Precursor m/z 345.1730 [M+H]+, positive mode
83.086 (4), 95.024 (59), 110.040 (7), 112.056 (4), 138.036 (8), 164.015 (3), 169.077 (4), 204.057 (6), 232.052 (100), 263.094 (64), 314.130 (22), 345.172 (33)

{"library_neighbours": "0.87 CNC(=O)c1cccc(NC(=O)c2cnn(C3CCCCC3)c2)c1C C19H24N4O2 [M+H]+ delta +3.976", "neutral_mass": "344.1649", "candidate_formulas": "C13H24F4N4S (-0.2 ppm), C20H25ClN2O (+0.5 ppm), C18H21FN4O2 (+2.5 ppm), C14H29FO6S (-3.4 ppm); 54 CHNOPSFCl formulas within 10 ppm", "formula": "C18H21FN4O2", "precursor_ion": "C18H22FN4O2+", "fragments": "263.094 C12H12FN4O2+; 232.052 C11H7FN3O2+; 95.024 C4H3N2O+", "smiles": "CNC(=O)c1cc(NC(=O)c2cnn(C3CCCCC3)c2)ccc1F", "instrument": "Bruker timsTOF Pro 2", "collision_energy": "stepped 20/40/60 eV", "ccs": "187.6"}
